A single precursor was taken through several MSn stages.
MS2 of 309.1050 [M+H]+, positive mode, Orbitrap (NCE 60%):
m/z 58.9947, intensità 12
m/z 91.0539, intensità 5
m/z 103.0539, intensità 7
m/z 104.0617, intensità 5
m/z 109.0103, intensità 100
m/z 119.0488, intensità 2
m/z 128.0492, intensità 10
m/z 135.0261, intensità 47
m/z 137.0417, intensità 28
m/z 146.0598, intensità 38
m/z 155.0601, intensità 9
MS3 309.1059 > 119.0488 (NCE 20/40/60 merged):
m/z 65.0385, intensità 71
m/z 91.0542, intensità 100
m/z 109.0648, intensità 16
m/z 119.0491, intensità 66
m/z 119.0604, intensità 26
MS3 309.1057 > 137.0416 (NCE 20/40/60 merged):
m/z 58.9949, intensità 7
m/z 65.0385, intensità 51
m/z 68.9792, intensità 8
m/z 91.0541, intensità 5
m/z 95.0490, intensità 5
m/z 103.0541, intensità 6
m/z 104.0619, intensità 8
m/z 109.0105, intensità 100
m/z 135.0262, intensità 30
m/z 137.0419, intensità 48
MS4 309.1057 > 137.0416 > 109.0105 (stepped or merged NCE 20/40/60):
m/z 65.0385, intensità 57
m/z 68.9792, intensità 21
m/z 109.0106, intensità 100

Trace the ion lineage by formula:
C18H17N2OS+ -(C10H8N2O)-> C8H9S+ -(C2H4)-> C6H5S+
Deduce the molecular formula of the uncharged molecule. C18H16N2OS
Proposed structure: C(CNC(=O)c1ccc2ccccc2n1)Sc1ccccc1
Known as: N-[2-(Phenylsulfanyl)ethyl]-2-quinolinecarboxamide
